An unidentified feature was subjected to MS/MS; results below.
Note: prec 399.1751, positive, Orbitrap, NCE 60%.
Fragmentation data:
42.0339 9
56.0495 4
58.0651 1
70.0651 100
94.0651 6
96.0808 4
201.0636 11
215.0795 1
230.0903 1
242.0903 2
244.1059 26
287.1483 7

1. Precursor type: [M+H]+
2. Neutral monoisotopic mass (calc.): 398.1678
3. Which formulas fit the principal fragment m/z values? 287.1483 C13H18F3N4+, 244.1059 C11H13F3N3+, 201.0636 C9H8F3N2+, 96.0808 C6H10N+, 94.0651 C6H8N+, 70.0651 C4H8N+, 56.0495 C3H6N+, 42.0339 C2H4N+
4. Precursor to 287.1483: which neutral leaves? C4H4N2O2
5. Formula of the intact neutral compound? C17H21F3N6O2
6. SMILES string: O=C(CN1CCC(c2nc(C(F)(F)F)n3c2CNCC3)CC1)Nc1ccon1
